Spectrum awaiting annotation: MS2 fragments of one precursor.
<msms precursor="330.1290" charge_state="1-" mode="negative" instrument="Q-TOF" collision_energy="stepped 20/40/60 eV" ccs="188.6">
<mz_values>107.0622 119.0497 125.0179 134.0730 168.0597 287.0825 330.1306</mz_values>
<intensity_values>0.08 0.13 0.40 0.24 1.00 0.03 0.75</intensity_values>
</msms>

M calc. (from [M-H]-): 330.1290 + 1.0073 = 331.1363 Da
Mass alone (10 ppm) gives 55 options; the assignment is C17H21N3O2S, error +2.5 ppm, RDBE 9.
Here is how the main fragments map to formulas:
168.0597 C7H10N3S-, loss of C10H10O2
125.0179 C5H5N2S-, loss of C12H15NO2
119.0497 C8H7O-, loss of C9H13N3OS
Structural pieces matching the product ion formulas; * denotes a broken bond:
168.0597 *Nc1nc2c(s1)CN(C)CC2
119.0497 *c1ccc(C)c(OC)c1
In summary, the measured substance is COc1cc(CC(=O)Nc2nc3c(s2)CN(C)CC3)ccc1C, of composition C17H21N3O2S.
